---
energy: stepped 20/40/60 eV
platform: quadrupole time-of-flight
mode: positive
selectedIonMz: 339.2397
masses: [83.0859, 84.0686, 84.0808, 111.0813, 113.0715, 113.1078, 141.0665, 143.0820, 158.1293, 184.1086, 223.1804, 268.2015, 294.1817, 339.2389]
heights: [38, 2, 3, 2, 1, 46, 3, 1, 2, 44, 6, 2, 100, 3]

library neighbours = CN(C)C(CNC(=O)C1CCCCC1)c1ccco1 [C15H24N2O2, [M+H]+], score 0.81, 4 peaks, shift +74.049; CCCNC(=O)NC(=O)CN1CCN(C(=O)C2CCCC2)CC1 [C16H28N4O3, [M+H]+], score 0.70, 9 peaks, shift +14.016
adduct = [M+H]+
neutral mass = 338.2318
formula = C17H30N4O3
fragments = 294.1817 C15H24N3O3+, 223.1804 C13H23N2O+, 184.1086 C8H14N3O2+, 113.1078 C6H13N2+, 83.0859 C6H11+
neutral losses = C2H7N (dimethylamine or ethylamine) to 294.1817
groups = amide, imide, tertiary amine, urea, piperazine
smiles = CCNC(=O)NC(=O)C(C)N1CCN(C(=O)C2CCCCC2)CC1
